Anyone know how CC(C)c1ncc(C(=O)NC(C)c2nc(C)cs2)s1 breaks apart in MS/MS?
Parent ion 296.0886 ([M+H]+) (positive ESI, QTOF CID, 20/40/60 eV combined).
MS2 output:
Dominant [30-100%]: 126.038. Intermediate [5-30%]: 83.991 / 154.033 / 296.089. Minor [0-5%]: 73.012 / 128.054 / 171.060 / 197.075.
Collision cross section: 172.0
